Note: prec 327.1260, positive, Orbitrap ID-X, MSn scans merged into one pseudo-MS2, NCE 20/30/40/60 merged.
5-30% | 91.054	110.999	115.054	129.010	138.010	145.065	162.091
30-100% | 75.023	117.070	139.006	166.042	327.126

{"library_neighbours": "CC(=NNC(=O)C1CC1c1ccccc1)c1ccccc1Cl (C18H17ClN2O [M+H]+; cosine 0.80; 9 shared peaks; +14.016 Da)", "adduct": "[M+H]+", "candidate_formulas": "C19H19ClN2O (+0.4 ppm), C11H21Cl2FN6 (-0.5 ppm), C18H19N2O2P (+0.9 ppm), C15H20FN2O3P (-2.6 ppm); 28 CHNOPSFCl formulas within 5 ppm", "formula": "C19H19ClN2O", "precursor_ion": "C19H20ClN2O+", "smiles": "CCC(=NNC(=O)C1CC1c1ccccc1)c1cccc(Cl)c1"}
